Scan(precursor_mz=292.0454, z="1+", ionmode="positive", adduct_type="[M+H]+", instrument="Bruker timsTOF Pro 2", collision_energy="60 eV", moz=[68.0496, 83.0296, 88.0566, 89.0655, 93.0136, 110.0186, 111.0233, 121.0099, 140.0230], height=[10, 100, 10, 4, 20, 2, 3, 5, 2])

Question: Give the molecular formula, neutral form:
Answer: C11H11F2NO4S
Question: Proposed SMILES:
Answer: FC1CCN(S(=O)(=O)c2ccc(C(=O)O)c(F)c2)C1
